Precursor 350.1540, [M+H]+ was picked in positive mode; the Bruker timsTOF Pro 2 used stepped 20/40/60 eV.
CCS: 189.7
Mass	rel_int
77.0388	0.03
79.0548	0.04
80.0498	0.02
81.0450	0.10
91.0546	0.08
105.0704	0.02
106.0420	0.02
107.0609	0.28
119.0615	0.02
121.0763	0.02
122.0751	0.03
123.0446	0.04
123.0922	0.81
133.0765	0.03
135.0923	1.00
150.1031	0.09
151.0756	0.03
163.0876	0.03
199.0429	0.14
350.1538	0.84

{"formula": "C17H23N3O3S", "smiles": "CCOc1ccc(S(=O)(=O)NCc2cnn3c2CCCC3)cc1C"}
